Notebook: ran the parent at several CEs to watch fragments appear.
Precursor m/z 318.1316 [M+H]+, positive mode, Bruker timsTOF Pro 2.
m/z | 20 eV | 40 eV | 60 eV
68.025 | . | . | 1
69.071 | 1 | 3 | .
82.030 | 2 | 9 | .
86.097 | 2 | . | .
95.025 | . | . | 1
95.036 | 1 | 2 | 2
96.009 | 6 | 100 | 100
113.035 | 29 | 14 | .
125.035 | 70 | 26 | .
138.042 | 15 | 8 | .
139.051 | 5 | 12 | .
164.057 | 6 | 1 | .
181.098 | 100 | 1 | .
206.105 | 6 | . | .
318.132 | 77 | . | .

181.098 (C9H13N2O2+) is most intense at low collision energy but is overtaken by 96.009 (C4H2NO2+) at high collision energy.
Formula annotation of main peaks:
181.098 C9H13N2O2+; 139.051 C6H7N2O2+; 138.042 C4H4N5O+; 125.035 C5H5N2O2+; 113.035 C4H5N2O2+; 96.009 C4H2NO2+
Write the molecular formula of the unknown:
C13H15N7O3
Deduced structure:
CC(C)CC(NC(=O)c1ccon1)c1nc(-c2nnc[nH]2)no1
Any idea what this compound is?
N-{3-methyl-1-[3-(4H-1,2,4-triazol-3-yl)-1,2,4-oxadiazol-5-yl]butyl}-1,2-oxazole-3-carboxamide
